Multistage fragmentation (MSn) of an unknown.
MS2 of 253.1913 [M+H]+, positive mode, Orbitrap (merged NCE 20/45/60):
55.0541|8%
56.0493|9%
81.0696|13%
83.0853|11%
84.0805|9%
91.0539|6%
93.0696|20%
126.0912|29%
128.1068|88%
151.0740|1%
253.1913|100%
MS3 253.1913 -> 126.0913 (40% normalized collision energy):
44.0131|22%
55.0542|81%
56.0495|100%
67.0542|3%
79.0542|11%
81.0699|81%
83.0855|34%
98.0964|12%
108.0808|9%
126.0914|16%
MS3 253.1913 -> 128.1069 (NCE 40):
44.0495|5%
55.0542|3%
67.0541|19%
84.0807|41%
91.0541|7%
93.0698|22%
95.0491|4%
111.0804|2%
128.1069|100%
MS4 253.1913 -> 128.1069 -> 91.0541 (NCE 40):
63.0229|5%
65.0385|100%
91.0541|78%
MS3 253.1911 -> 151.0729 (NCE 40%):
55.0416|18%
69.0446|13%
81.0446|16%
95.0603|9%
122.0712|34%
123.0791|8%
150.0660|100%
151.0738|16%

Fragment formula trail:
C14H25N2O2+ -(C7H13NO)-> C7H12NO+
C14H25N2O2+ -(C7H11NO)-> C7H14NO+ -(H7NO)-> C7H7+
Formula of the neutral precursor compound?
C14H24N2O2
Structure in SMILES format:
NC1CCCC(C(=O)N2C3CCC2CC(O)C3)C1
